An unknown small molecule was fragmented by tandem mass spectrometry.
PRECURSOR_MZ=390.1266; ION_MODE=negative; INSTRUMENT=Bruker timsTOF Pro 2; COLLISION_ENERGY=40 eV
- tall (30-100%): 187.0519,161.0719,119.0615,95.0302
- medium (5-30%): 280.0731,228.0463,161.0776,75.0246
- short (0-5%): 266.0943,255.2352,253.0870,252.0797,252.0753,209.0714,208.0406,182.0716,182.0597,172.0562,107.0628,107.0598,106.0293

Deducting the [M-H]- adduct from the precursor gives 390.1266 + 1.0073 = 391.1339 Da.
Taking C22H18FN3O3 from the 127 candidates at 10 ppm (+1.7 ppm error, RDBE 15).
Annotated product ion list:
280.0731 C15H10N3O3-, loss of C7H7F
228.0463 C13H7FNO2-, loss of C9H10N2O
161.0719 C9H9N2O-, loss of C13H8FNO2
119.0615 C7H7N2-, loss of C15H10FNO3
95.0302 C6H4F-, loss of C16H13N3O3
Substructure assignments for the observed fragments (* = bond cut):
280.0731 *Oc1ncccc1C(=O)Nc1ccc2c(c1)NC(=O)CC2
228.0463 *C(=O)c1cccnc1OCc1ccccc1F
161.0719 *Nc1ccc2c(c1)NC(=O)CC2
95.0302 *c1ccccc1F
So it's O=C1CCc2ccc(NC(=O)c3cccnc3OCc3ccccc3F)cc2N1, which fits C22H18FN3O3.
